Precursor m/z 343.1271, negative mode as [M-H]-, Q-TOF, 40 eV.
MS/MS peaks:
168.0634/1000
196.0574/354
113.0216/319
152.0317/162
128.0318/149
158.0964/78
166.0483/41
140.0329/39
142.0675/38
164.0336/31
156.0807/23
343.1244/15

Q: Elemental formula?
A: C19H18F2N2O2
Q: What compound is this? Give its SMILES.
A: CC(NC(=O)C1CCN(c2ccc(F)c(F)c2)C1=O)c1ccccc1
Q: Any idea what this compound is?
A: 1-(3,4-difluorophenyl)-2-oxo-N-(1-phenylethyl)pyrrolidine-3-carboxamide
